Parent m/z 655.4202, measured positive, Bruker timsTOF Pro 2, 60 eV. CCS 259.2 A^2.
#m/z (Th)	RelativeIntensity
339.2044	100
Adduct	[2M+Na]+
Neutral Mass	316.2151
Formula	C19H28N2O2
Precursor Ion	C38H56N4NaO4+
Fragments	339.2044 C19H28N2NaO2+
